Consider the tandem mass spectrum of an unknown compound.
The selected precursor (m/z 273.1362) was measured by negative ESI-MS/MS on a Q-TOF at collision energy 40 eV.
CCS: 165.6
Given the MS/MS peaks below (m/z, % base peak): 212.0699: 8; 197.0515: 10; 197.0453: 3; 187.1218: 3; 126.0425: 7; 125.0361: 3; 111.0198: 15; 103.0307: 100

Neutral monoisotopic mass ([M-H]-): 273.1362 + 1.0073 = 274.1435 Da
Of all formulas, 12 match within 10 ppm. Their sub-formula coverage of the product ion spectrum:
C14H18N4O2 +1.8 ppm, 92%
C11H19FN4O3 -2.3 ppm, 26%
C12H23N2O3P -4.2 ppm, 26%
The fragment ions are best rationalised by C14H18N4O2 (delta +1.8 ppm, RDBE 8).
My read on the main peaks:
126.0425 C5H6N2O2-, loss of C9H11N2
125.0361 C5H5N2O2-, loss of C9H12N2
103.0307 C6H3N2-, loss of C8H14N2O2
Formula C14H18N4O2 - structure CCC(NC(=O)c1ccc(C#N)cn1)(C(N)=O)C(C)C.
